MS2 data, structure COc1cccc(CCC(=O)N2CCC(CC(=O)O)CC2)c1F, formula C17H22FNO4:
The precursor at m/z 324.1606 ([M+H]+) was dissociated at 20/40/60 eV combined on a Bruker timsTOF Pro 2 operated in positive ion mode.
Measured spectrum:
77.0388=6% <C6H5+>
79.0553=3%
80.0499=2% <C5H6N+>
81.0702=4% <C6H9+>
82.0656=48% <C5H8N+>
83.0293=3% <C5H4F+>
83.0495=7% <C5H7O+>
85.0652=4% <C5H9O+>
91.0544=3% <C7H7+>
96.0373=4% <C6H5F+>
103.0547=7% <C8H7+>
109.0454=13% <C7H6F+>
124.0322=3% <C7H5FO+>
126.0919=31% <C7H12NO+>
138.0482=11% <C8H7FO+>
139.0559=49% <C8H8FO+>
144.1025=100% <C7H14NO2+>
153.0716=41% <C9H10FO+>
181.0658=3% <C10H10FO2+>
324.1614=91% <C17H23FNO4+>
